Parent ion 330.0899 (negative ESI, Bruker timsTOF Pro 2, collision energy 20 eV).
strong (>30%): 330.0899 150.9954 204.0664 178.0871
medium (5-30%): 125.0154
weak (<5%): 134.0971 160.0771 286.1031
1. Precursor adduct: [M-H]-
2. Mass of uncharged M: 331.0975
3. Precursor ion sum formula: C18H17ClNO3-
4. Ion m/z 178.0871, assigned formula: C10H12NO2-
5. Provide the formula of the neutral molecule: C18H18ClNO3
6. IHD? 10
7. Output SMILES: CC(Cc1ccc(NC(=O)Cc2ccc(Cl)cc2)cc1)C(=O)O
8. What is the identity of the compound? 3-{4-[2-(4-chlorophenyl)acetamido]phenyl}-2-methylpropanoic acid
